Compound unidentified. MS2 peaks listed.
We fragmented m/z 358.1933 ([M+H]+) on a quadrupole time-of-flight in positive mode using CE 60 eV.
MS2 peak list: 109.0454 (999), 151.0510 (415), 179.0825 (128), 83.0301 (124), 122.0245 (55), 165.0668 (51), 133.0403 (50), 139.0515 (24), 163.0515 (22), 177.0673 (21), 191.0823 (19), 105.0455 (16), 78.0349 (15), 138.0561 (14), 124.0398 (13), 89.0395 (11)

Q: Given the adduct [M+H]+, what is the neutral mass? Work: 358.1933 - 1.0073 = 357.1860 Da.
Formula: C20H24FN3O2, +2.2 ppm, RDBE 10 (one of 47 candidates at 10 ppm).
Annotated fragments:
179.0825 C9H11N2O2+, loss of C11H14FN
165.0668 C8H9N2O2+, loss of C12H16FN
151.0510 C7H7N2O2+, loss of C13H18FN
122.0245 C6H4NO2+, loss of C14H21FN2
109.0454 C7H6F+, loss of C13H19N3O2; fluorobenzyl
Matched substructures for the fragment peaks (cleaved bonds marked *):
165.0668 *N(*)c1ccc(C(=O)OCC)cn1
122.0245 *OC(=O)c1ccc(*)nc1
109.0454 *Cc1ccc(F)cc1
We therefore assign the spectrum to O=C(OCC)c1ccc(N2CCCN(Cc3ccc(F)cc3)CC2)nc1, a compound of formula C20H24FN3O2.
